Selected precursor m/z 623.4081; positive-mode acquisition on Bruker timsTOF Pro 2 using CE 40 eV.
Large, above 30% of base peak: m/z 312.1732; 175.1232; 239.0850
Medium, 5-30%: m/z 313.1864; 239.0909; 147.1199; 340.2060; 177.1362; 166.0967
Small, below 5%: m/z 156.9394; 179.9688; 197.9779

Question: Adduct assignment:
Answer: [2M+H]+
Question: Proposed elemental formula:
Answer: C19H25N3O
Question: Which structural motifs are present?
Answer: amide, benzene ring, pyrazole
Question: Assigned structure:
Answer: CC(C)Cc1ccccc1CNC(=O)c1cc(C2CC2)n(C)n1
